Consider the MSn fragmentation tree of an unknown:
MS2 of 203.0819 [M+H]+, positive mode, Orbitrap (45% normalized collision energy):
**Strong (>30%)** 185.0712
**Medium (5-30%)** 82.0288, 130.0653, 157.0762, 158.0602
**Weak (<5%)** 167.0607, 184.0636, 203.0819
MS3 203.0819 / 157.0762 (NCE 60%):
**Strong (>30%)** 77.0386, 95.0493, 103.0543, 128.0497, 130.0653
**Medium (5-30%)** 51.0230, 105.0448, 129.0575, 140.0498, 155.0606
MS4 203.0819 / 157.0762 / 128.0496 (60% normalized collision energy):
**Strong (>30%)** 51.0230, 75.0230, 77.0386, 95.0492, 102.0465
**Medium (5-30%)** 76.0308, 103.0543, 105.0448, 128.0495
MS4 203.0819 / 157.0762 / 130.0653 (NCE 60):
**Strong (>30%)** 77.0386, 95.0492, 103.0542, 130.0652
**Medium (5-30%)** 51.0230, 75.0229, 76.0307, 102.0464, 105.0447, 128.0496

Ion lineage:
C11H11N2O2+, minus CH2O2 gives C10H9N2+, minus CH3N gives C9H6N+
C11H11N2O2+, minus CH2O2 gives C10H9N2+, minus CHN gives C9H8N+
1. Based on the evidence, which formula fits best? C11H10N2O2
2. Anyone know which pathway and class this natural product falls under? Alkaloids / Anthranilic acid alkaloids / Quinazoline alkaloids
3. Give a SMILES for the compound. O=c1c2ccccc2nc2n1CCC2O
4. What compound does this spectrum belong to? Vasicinone
